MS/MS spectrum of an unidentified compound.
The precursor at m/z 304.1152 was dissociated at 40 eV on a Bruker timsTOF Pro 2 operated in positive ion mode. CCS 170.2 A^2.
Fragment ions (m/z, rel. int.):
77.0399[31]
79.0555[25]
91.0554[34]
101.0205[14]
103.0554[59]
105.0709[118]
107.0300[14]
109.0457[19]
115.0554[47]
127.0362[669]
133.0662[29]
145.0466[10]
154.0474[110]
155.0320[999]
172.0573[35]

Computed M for [M+H]+: 304.1152 - 1.0073 = 303.1079
Taking C17H15F2NO2 from the 40 candidates at 10 ppm (+2.8 ppm error, RDBE 10).
Explaining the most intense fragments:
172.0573 C8H8F2NO+, loss of C9H8O
155.0320 C8H5F2O+, loss of C9H11NO
154.0474 C8H6F2N+, loss of C9H10O2
127.0362 C7H5F2+, loss of C10H11NO2
Which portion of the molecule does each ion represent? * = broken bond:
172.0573 *NC(=O)c1ccc(C(F)F)cc1
155.0320 *C(=O)c1ccc(C(F)F)cc1
127.0362 *c1ccc(C(F)F)cc1
Structure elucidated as O=C(NC1(c2ccccc2)COC1)c1ccc(C(F)F)cc1; its formula is C17H15F2NO2.
